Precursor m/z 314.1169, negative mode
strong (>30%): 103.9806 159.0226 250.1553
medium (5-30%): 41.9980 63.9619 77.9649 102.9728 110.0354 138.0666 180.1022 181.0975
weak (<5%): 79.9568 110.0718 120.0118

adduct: [M-H]-
candidate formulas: C14H14FN7O (-0.7 ppm), C15H22ClNO4 (+1.4 ppm), C11H23FNO6P (-1.7 ppm), C13H21N3O4S (-3.5 ppm), C10H23Cl2N5O2 (+4.1 ppm); 23 CHNOPSFCl formulas within 5 ppm
formula: C13H21N3O4S
fragments: 181.0975 C9H13N2O2-, 180.1022 C10H14NO2-, 159.0226 C5H7N2O2S-, 103.9806 C2H2NO2S-, 102.9728 C2HNO2S-
smiles: CC1CCC(O)(c2nc(CS(=O)(=O)NC3CC3)no2)CC1
instrument: Orbitrap ID-X
collision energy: 20% (normalized)
